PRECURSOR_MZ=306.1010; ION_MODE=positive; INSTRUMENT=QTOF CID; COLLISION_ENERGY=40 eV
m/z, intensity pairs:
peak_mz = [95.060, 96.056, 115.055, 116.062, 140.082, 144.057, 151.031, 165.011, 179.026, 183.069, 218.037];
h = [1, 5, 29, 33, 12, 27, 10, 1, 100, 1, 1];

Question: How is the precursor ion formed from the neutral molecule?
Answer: [M+H]+
Question: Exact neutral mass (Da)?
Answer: 305.0931
Question: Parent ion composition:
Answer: C15H17ClN3O2+
Question: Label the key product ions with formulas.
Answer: 179.026 C10H8ClO+; 151.031 C9H8Cl+; 140.082 C6H10N3O+; 116.062 C9H8+; 115.055 C9H7+
Question: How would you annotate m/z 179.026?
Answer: C10H8ClO+
Question: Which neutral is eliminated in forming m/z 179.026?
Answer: C5H9N3O
Question: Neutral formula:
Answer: C15H16ClN3O2
Question: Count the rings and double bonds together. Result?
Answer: 9
Question: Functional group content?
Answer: alcohol; aniline nitrogen; benzene ring; pyrazole; aryl chloride
Question: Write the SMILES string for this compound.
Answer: OCCn1cc(NCC2=Cc3cc(Cl)ccc3OC2)cn1
